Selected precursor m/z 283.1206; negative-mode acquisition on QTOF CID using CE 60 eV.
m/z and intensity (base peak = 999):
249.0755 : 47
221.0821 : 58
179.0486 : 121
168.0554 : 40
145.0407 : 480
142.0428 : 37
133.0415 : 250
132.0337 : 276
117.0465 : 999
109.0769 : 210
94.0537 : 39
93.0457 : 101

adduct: [M-H]-
neutral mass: 284.1273
precursor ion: C15H15N4O2-
fragments: 145.0407 C8H5N2O-, 132.0337 C7H4N2O-, 117.0465 C7H5N2-
formula: C15H16N4O2
rdbe: 10
groups: amide; lactam; benzene ring; pyrazole
smiles: CC(C)c1cc(C(=O)N2CC(=O)Nc3ccccc32)n[nH]1
